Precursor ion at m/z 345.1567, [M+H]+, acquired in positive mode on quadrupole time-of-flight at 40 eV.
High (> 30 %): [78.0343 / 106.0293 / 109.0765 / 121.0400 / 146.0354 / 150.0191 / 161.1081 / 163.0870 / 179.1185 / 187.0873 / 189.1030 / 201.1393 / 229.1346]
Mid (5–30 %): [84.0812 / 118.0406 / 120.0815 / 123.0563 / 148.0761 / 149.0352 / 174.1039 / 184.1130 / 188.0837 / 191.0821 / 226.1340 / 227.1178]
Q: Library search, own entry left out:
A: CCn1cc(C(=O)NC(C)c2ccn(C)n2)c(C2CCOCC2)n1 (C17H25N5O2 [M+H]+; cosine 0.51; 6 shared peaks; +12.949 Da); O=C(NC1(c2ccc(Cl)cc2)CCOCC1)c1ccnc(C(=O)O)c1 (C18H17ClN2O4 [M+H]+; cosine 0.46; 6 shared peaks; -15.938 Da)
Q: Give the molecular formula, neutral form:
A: C17H20N4O4
Q: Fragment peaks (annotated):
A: 189.1030 C11H13N2O+, 187.0873 C11H11N2O+, 179.1185 C10H15N2O+, 161.1081 C10H13N2+, 150.0191 C7H4NO3+, 146.0354 C7H4N3O+, 121.0400 C6H5N2O+, 109.0765 C6H9N2+
Q: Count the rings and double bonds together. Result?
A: 10
Q: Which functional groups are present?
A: carboxylic acid, amide, pyridine
Q: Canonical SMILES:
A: CC(C)c1nc(C2(NC(=O)c3cc(C(=O)O)ccn3)CCCC2)no1
Q: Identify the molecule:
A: 2-({1-[5-(propan-2-yl)-1,2,4-oxadiazol-3-yl]cyclopentyl}carbamoyl)pyridine-4-carboxylic acid
